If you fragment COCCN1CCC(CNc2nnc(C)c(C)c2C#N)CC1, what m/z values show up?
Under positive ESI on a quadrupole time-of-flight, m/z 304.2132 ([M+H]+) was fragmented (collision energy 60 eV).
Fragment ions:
173.084	14
161.082	94
156.139	70
149.083	26
134.072	40
133.063	26
124.112	27
117.045	10
102.091	14
98.097	100
96.081	13
95.073	13
94.065	18
93.045	10
91.029	16
82.066	29
81.070	14
80.050	10
79.054	27
77.039	18
Collision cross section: 173.8
